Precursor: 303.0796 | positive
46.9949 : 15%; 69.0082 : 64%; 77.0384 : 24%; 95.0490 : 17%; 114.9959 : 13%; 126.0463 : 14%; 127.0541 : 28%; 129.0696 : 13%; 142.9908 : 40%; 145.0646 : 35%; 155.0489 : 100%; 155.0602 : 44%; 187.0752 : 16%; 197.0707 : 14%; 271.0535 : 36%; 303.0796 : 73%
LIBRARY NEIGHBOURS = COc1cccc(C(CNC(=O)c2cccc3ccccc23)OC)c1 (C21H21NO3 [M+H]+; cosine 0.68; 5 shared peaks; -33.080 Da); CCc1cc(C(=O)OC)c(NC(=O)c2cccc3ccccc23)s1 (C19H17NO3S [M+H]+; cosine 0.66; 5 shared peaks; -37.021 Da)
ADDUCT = [M+H]+
FORMULA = C15H14N2O3S
RDBE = 10
GROUPS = ester, lactam, methoxy, thioether, benzene ring
SMILES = COC(=O)C1=C(C)N=C2SCC(=O)N2C1c1ccccc1
INSTRUMENT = Orbitrap ID-X, MSn scans merged into one pseudo-MS2
COLLISION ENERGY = NCE 20/30/40/60 merged
